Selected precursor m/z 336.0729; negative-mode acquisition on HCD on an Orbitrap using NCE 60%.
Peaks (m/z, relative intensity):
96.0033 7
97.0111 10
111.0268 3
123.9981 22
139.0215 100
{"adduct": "[M-H]-", "neutral_mass": "337.0806", "precursor_ion": "C16H18NO3S2-", "formula": "C16H19NO3S2", "smiles": "CC(=O)c1ccc(CCNS(=O)(=O)CCc2ccccc2)s1"}
